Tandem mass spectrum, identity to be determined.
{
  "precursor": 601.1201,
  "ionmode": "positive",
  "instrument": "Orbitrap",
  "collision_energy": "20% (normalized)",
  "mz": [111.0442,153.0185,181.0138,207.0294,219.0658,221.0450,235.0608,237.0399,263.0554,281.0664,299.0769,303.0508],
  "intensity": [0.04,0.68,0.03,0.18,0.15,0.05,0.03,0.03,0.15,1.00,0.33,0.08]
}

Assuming [M+H]+, subtracting the adduct gives 601.1201 - 1.0073 = 600.1128 Da for the neutral.
510 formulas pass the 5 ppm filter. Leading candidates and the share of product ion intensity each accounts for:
C29H20N4O11 -0.1 ppm, 100%
C25H16F4N8O6 -0.1 ppm, 100%
C25H25FO16 +0.3 ppm, 100%
C28H24O15 +2.2 ppm, 100%
Fragment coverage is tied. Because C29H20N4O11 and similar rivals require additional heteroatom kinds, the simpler C28H24O15 is chosen (+2.2 ppm; RDBE 17).
Sub-formulas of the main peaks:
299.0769 C13H15O8+, loss of C15H10O7
281.0664 C13H13O7+, loss of C15H12O8
219.0658 C12H11O4+, loss of C16H14O11
207.0294 C10H7O5+, loss of C18H18O10
153.0185 C7H5O4+, loss of C21H20O11; flavonoid A-ring RDA ion (1,3A+)
Structural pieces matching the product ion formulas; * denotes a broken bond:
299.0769 *C1OC(C)C(O)C(O)C1OC(=O)c1cc(O)c(O)c(O)c1
153.0185 *C(=O)c1cc(O)c(O)c(O)c1
Name: 2''-O-Galloylquercitrin; Formula: C28H24O15; SMILES: CC1OC(Oc2c(-c3ccc(O)c(O)c3)oc3cc(O)cc(O)c3c2=O)C(OC(=O)c2cc(O)c(O)c(O)c2)C(O)C1O
